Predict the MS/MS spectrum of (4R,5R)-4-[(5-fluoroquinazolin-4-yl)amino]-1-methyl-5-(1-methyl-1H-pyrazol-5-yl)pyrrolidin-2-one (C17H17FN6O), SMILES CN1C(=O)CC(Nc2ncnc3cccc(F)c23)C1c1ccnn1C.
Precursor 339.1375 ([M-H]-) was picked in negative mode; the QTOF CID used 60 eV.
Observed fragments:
mz,intensity,formula
88.018,33,C6H2N-
110.040,24,
115.029,205,
135.036,999,
160.030,20,C8H3FN3-
162.047,299,C8H5FN3-
166.043,24,
Ion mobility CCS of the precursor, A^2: 179.1
